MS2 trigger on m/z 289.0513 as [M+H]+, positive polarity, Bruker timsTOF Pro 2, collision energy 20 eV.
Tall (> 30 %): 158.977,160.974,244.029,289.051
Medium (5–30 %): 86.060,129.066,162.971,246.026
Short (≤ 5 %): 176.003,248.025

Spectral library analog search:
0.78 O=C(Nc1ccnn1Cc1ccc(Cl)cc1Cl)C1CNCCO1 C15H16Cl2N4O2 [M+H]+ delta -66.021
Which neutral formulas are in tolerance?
C8H15ClFN2O4P (-0.6 ppm), C12H14Cl2N2O2 (+2.7 ppm), C13H11F3O2S (+2.9 ppm), C18H9ClN2 (-4.9 ppm); 55 CHNOPSFCl formulas within 10 ppm
Which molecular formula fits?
C12H14Cl2N2O2
Identify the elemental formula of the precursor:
C12H15Cl2N2O2+
Losses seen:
CH3NO (formamide (or NH3 + CO)) to 244.029
Which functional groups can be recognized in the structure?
amide, tertiary amine, benzene ring, morpholine, aryl chloride
Give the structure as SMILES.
NC(=O)C1CN(Cc2c(Cl)cccc2Cl)CCO1
